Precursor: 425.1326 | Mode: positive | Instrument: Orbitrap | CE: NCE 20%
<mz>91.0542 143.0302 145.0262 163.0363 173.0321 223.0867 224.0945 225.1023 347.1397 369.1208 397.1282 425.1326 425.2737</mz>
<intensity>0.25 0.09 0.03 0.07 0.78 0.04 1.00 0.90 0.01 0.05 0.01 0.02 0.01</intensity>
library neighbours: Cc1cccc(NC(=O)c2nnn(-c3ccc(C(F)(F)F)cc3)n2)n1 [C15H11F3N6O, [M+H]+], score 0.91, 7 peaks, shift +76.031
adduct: [M+H]+
formula: C21H15F3N6O
smiles: O=C(c1nnn(-c2ccc(C(F)(F)F)cc2)n1)N(Cc1ccccc1)c1ccccn1
